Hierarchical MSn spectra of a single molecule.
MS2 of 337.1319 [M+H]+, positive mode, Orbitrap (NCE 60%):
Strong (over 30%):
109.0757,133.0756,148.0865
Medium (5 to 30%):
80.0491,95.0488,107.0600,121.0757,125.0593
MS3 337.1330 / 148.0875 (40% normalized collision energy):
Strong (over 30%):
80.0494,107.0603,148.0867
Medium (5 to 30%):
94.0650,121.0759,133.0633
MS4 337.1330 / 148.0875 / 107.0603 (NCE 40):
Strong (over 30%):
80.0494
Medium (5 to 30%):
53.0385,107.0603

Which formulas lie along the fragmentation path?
C15H21N4O3S+, minus C7H11NO3S gives C8H10N3+, minus C2H3N gives C6H7N2+
Question: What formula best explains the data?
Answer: C15H20N4O3S
Question: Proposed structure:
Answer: c1cc(OC)cc(S(=O)(=O)N2CC(N)C(c3cn(C)cn3)C2)c1
